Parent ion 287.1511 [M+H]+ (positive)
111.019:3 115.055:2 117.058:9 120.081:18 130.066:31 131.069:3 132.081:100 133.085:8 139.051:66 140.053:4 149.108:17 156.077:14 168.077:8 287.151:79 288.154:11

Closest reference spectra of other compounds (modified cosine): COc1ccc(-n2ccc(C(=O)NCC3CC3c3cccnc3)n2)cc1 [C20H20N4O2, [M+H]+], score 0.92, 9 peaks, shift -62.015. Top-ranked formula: C15H18N4O2. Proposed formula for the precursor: C15H19N4O2+. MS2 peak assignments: 168.077 C7H10N3O2+, 156.077 C6H10N3O2+, 149.108 C9H13N2+, 139.051 C6H7N2O2+, 132.081 C9H10N+, 130.066 C9H8N+, 120.081 C8H10N+, 117.058 C8H7N+. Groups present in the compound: amide; pyridine; pyrazole. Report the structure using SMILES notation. CCOc1cc(C(=O)NCC2CC2c2cccnc2)n[nH]1. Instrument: Bruker timsTOF Pro 2. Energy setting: 20 eV. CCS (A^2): 174.7.
